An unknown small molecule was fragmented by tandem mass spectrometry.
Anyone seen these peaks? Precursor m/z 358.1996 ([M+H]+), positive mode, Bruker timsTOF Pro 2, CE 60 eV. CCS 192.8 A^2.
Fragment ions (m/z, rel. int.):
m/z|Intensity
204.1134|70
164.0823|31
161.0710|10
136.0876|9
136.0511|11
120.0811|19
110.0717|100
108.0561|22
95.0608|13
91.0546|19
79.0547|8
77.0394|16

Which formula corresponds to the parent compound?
C17H23N7O2
Proper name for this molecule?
3-{1-[1-(1-methyl-1H-pyrazol-4-yl)-2-oxopyrrolidin-3-yl]piperidin-3-yl}-1H-pyrazole-5-carboxamide
Structure, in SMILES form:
Cn1cc(N2CCC(N3CCCC(c4cc(C(N)=O)[nH]n4)C3)C2=O)cn1
